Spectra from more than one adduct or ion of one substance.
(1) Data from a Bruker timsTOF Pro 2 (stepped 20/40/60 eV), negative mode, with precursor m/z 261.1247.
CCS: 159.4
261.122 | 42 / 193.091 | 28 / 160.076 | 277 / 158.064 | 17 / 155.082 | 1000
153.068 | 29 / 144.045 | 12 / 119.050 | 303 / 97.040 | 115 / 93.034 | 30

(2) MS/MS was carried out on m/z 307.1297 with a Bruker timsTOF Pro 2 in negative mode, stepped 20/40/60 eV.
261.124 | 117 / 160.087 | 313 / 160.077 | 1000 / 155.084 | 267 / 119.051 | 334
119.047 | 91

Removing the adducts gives 262.1320 from 261.1247 as [M-H]-; 262.1315 from 307.1297 as [M+HCOO]-.
Give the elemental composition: C14H18N2O3
Which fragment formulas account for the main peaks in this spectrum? from the [M+HCOO]- precursor, 261.124 C14H17N2O3-, 160.077 C10H10NO-, 119.051 C8H7O-
Proposed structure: CC(CO)NC(=O)NC(C)c1cc2ccccc2o1
So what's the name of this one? 1-[1-(1-benzofuran-2-yl)ethyl]-3-(1-hydroxypropan-2-yl)urea
